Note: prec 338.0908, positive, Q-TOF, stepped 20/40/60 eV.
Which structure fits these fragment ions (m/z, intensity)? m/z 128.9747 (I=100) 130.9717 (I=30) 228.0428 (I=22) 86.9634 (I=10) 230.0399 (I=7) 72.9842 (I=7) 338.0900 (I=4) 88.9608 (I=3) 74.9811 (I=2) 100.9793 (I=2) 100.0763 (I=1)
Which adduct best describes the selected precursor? [M+H]+
Formula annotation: C15H16ClN3O4
Structure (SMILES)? CC1OCCN(C(=O)c2ccoc2Cl)C1c1nc(C2CC2)no1
So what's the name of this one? (2R,3S)-4-(2-chlorofuran-3-carbonyl)-3-(3-cyclopropyl-1,2,4-oxadiazol-5-yl)-2-methylmorpholine
